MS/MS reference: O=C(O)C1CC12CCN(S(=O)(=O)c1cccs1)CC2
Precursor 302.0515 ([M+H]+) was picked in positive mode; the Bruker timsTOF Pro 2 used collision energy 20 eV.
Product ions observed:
major, > 30 %: 146.9572, 256.0466
moderate, 5–30 %: 93.0708, 108.0812, 109.0655, 137.0841, 175.9833, 189.9991, 284.0409, 302.0518
CCS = 162.2
